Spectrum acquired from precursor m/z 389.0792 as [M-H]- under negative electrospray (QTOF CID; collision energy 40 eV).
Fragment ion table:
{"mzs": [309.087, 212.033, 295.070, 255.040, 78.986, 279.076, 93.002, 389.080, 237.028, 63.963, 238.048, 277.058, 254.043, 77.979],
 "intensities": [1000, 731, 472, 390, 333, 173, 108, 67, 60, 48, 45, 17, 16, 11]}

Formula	C16H17F3N2O4S
Smiles	CC(C)(CS(C)(=O)=O)NC(=O)c1cc2ccc(C(F)(F)F)cc2[nH]c1=O
